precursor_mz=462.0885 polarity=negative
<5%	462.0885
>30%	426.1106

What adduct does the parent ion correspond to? [M+Cl]-. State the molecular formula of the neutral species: C19H20F3N3O3S. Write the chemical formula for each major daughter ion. 426.1106 C19H19F3N3O3S-. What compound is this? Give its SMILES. Cc1nn(CCNS(=O)(=O)Cc2ccc(C(F)(F)F)cc2)c(C)c1-c1ccco1. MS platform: Orbitrap ID-X. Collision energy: 15% (normalized).
